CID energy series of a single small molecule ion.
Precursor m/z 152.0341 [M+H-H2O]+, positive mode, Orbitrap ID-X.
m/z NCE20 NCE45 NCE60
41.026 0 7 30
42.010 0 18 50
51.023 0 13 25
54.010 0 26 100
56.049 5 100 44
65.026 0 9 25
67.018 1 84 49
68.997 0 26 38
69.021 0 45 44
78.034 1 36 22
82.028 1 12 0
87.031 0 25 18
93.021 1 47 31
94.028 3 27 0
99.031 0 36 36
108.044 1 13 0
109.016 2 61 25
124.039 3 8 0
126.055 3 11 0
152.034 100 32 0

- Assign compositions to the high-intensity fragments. 109.016 C5H3NO2+; 108.044 C6H6NO+; 94.028 C5H4NO+; 93.021 C5H3NO+; 82.028 C4H4NO+; 78.034 C5H4N+; 65.026 C4H3N+
- Which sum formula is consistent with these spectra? C7H7NO4
- Proposed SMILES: COc1cc[nH]c(=O)c1C(=O)O
